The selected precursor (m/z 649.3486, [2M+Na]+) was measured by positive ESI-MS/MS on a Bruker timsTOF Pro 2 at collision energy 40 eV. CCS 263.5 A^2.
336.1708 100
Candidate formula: C18H23N3O2
